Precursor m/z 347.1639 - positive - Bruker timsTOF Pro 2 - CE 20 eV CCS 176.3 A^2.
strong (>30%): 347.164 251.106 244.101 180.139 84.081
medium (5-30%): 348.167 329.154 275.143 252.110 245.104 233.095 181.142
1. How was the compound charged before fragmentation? [M+H]+
2. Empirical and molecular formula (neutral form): C15H26N2O5S
3. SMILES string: CN(CCC(=O)O)S(=O)(=O)C1CCCN(C(=O)C2CCCC2)C1
